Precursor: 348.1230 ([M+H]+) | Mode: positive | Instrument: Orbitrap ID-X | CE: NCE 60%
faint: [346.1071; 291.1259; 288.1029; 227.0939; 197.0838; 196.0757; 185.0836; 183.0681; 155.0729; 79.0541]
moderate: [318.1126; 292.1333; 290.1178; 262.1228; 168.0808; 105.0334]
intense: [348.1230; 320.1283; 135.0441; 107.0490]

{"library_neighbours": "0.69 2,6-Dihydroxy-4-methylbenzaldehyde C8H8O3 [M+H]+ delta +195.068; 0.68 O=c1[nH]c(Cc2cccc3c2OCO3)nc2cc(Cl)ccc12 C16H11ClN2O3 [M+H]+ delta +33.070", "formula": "C21H17NO4", "fragments": "320.1283 C20H18NO3+; 318.1126 C20H16NO3+; 292.1333 C19H18NO2+; 290.1178 C19H16NO2+; 262.1228 C18H16NO+; 168.0808 C12H10N+; 135.0441 C8H7O2+; 107.0490 C7H7O+", "diagnostic_ions": "135.0441 = methylenedioxybenzyl or methoxybenzoyl, 107.0490 = hydroxybenzyl", "smiles": "c1cc2c(cc1Cc1cncc(Cc3ccc4c(c3)OCO4)c1)OCO2"}
